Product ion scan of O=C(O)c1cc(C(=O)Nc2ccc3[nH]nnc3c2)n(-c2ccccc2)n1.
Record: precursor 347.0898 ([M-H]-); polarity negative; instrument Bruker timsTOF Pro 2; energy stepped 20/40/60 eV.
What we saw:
347.091 : 16.0 [C17H11N6O3-] | 303.101 : 12.2 [C16H11N6O-] | 187.052 : 4.9 [C10H7N2O2-] | 184.063 : 4.0 | 159.032 : 100.0 [C7H3N4O-] | 143.062 : 12.1 [C9H7N2-] |
116.051 : 5.1
CCS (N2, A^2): 183.1
